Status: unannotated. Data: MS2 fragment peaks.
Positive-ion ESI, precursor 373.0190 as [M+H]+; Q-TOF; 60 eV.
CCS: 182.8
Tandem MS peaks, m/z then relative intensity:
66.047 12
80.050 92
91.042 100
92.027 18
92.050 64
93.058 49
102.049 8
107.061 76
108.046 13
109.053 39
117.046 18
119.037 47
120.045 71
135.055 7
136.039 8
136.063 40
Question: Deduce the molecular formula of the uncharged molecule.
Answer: C15H14Cl2N2O3S
Question: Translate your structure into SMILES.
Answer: Cc1cc(Cl)c(C)c(S(=O)(=O)Nc2cccc(C(N)=O)c2)c1Cl
